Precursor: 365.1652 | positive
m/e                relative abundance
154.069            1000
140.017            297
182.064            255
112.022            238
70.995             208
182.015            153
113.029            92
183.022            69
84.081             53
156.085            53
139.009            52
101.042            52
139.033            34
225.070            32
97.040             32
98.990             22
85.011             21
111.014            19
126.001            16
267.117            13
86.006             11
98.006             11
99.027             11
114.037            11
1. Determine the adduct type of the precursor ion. [M+H]+
2. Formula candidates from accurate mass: C19H25ClF4 (-0.5 ppm), C17H30ClO4P (+2.5 ppm), C17H24N4O3S (+2.8 ppm); 76 CHNOPSFCl formulas within 10 ppm
3. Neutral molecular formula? C17H24N4O3S
4. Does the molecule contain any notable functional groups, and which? amide, alcohol, pyrrolidine, thiazole
5. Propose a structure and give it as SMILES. CCc1nnc(C2CC(O)CN2C(=O)c2sc(CC(C)C)nc2C)o1
6. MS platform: Bruker timsTOF Pro 2
7. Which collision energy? 60 eV
8. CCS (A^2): 187.6
